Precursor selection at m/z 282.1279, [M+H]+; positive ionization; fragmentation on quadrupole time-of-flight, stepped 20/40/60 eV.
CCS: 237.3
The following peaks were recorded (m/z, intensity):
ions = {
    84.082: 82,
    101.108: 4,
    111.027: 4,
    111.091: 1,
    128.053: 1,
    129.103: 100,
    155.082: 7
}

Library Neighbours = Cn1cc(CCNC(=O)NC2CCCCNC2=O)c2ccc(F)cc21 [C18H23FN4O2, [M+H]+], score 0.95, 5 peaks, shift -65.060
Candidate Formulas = C10H20FN3O3S (-1.1 ppm), C13H19N3O2S (+2.9 ppm), C15H20ClNO2 (+8.4 ppm), C8H17F2N7S (-10.0 ppm); 21 CHNOPSFCl formulas within 10 ppm
Formula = C13H19N3O2S
Fragments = 155.082 C7H11N2O2+, 129.103 C6H13N2O+, 84.082 C5H10N+
Groups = lactam, urea, thiophene
Smiles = O=C(NCCc1cccs1)NC1CCCCNC1=O
